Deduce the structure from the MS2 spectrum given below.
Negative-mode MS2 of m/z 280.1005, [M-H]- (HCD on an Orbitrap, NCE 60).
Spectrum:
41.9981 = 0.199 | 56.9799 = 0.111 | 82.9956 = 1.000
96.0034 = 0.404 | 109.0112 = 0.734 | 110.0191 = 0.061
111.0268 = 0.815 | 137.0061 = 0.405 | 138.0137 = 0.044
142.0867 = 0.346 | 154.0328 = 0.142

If [M-H]- is correct, the neutral compound is 280.1005 + 1.0073 = 281.1078 Da.
8 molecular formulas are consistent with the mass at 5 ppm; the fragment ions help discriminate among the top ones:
C9H20ClN5OS +0.2 ppm, 82%
C8H20N5O2PS +0.9 ppm, 100%
C12H21F2NS2 -2.0 ppm, 73%
C7H16FN7O2S +2.7 ppm, 100%
C14H19NO3S -2.8 ppm, 100%
Candidate C14H19NO3S preferred (-2.8 ppm, RDBE 6); candidates such as C8H20N5O2PS achieve the same coverage only with more heteroatom kinds.
Taking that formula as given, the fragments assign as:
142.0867 C7H12NO2-, loss of C7H6OS
137.0061 C7H5OS-, loss of C7H13NO2
111.0268 C6H7S-, loss of C8H11NO3
109.0112 C6H5S-, loss of C8H13NO3
96.0034 C5H4S-, loss of C9H14NO3
82.9956 C4H3S-, loss of C10H15NO3
41.9981 CNO-, loss of C13H18O2S; cyanate
What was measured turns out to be O=C(O)CC1CCN(C(=O)CCc2ccsc2)CC1, i.e. C14H19NO3S.
